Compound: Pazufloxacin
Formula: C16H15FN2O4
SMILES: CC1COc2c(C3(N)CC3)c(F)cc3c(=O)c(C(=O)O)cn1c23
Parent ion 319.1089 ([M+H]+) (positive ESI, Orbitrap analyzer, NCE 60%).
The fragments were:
{"peak_mz": [188.051,216.046,299.104,169.052,197.047,242.046,218.062,201.059,200.051,217.054,170.060],
 "intensity": [100,62,50,48,46,40,40,36,31,30,29]}
